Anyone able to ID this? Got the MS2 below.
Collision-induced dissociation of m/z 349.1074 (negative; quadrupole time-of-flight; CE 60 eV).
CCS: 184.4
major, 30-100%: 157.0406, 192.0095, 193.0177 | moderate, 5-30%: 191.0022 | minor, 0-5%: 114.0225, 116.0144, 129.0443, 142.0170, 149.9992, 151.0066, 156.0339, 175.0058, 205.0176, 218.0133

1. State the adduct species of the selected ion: [M-H]-
2. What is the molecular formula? C16H19ClN4O3
3. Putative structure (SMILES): COCCN1CCN(Cc2nc3ccc(Cl)cc3c(=O)[nH]2)CC1=O
